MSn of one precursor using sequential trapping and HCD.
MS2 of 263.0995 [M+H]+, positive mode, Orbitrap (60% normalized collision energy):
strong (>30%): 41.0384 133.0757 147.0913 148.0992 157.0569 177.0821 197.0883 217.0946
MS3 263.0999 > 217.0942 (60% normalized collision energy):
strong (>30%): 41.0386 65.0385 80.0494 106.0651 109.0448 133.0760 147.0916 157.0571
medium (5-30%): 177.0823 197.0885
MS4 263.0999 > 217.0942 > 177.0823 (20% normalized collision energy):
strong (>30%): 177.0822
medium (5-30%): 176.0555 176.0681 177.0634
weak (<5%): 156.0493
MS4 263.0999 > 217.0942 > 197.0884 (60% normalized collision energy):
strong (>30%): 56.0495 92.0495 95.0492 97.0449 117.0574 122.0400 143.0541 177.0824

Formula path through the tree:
C11H14F3N2O2+ -(CH2O2)-> C10H12F3N2+ -(F2H2)-> C10H10FN2+
C11H14F3N2O2+ -(CH2O2)-> C10H12F3N2+ -(FH)-> C10H11F2N2+
What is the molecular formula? C11H13F3N2O2
Structure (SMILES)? FC(F)(F)c1nn(C(CC)C(=O)O)c2c1CCC2
